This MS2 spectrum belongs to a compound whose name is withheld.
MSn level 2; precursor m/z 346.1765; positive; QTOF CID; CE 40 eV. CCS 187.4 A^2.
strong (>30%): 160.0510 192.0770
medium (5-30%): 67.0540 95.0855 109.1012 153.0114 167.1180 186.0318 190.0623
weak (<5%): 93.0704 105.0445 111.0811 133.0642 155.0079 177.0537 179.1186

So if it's [M+H]+, the molecule itself is 346.1765 - 1.0073 = 345.1692 Da.
Q: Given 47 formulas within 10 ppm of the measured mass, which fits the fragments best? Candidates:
C18H23N3O4 +1.1 ppm, 95%
C14H30F2NO2PS -3.1 ppm, 91%
C14H27F3NO3P +3.4 ppm, 93%
C16H28NO5P -3.7 ppm, 97%
C9H22F3N9S +6.2 ppm, 97%
Fragment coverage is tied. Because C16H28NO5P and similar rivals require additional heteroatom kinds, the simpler C18H23N3O4 is chosen (+1.1 ppm; RDBE 9).
Subformula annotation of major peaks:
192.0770 C9H10N3O2+, loss of C9H14O2
190.0623 C9H8N3O2+, loss of C9H16O2
160.0510 C8H6N3O+, loss of C10H18O3
109.1012 C8H13+, loss of C10H11N3O4
95.0855 C7H11+, loss of C11H13N3O4
The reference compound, CCC1CC(CC(=O)Nc2ccn3ncc(C(=O)OC)c3c2)CCO1, has the formula C18H23N3O4.
